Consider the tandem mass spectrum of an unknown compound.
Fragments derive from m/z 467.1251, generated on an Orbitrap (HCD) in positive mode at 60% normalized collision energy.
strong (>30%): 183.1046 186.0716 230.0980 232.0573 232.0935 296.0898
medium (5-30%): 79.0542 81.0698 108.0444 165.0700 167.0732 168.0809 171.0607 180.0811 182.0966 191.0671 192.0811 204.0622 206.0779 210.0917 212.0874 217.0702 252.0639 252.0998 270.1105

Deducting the [M+H]+ adduct from the precursor gives 467.1251 - 1.0073 = 466.1178 Da.
Of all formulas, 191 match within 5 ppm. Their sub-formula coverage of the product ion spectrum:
C15H21F2N6O7P +0.2 ppm, 100%
C20H15F5N6O2 +0.3 ppm, 100%
C24H19FN2O7 +0.4 ppm, 100%
C22H21F3N2O4S +0.9 ppm, 100%
C22H21F3N2O4S and C20H15F5N6O2 explain the fragments about equally well. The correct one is C22H21F3N2O4S (+0.9 ppm, RDBE 12).
Given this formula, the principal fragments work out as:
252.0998 C14H13F3N+, loss of C8H9NO4S
232.0935 C14H12F2N+, loss of C8H10FNO4S
232.0573 C13H8F2NO+, loss of C9H14FNO3S
230.0980 C14H13FNO+, loss of C8H9F2NO3S
210.0917 C14H12NO+, loss of C8H10F3NO3S
Annotated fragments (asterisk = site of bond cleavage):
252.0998 *CCn1cc(*)c(C)c1-c1ccccc1C(F)(F)F
Identification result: Esaxerenone (C22H21F3N2O4S) with SMILES Cc1c(C(=O)Nc2ccc(S(C)(=O)=O)cc2)cn(CCO)c1-c1ccccc1C(F)(F)F.
Chemical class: Benzenoids > Benzene and substituted derivatives > Anilides
